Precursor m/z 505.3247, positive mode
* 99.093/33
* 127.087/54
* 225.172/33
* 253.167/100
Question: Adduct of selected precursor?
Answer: [2M+H]+
Question: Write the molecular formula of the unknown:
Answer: C12H20N4O2
Question: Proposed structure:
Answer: CC1C(=O)NCCN1Cc1nnc(C(C)(C)C)o1
Question: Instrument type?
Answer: Bruker timsTOF Pro 2
Question: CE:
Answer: 20/40/60 eV combined
Question: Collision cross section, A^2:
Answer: 219.9
